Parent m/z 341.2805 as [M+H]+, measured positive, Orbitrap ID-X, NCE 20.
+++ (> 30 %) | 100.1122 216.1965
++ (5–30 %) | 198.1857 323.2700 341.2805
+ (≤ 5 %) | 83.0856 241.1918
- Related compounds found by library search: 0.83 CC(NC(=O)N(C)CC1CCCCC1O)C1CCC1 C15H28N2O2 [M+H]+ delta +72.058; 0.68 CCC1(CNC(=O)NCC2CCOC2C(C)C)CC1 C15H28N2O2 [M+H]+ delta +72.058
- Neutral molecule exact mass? 340.2726
- Candidate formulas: C19H36N2O3 (+1.9 ppm)
- what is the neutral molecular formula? C19H36N2O3
- Which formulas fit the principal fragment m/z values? 323.2700 C19H35N2O2+, 216.1965 C12H26NO2+, 198.1857 C12H24NO+, 100.1122 C6H14N+
- Detected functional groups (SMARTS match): carboxylic acid, urea, long alkyl chain
- Give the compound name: CUDA
- Canonical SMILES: N(CCCCCCCCCCCC(=O)O)C(=O)NC1CCCCC1
